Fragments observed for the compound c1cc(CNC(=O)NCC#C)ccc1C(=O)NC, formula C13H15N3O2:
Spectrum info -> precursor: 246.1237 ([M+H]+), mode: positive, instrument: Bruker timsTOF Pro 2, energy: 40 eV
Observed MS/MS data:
strong (>30%): 120.0813 [C8H10N+]
medium (5-30%): 89.0391 [C7H5+] 90.0462 [C7H6+] 91.0542 [C7H7+] 107.0495 [C7H7O+] 118.0422 160.0402 [C9H6NO2+]
weak (<5%): 148.0757 [C9H10NO+]
Ion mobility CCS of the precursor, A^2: 163.2
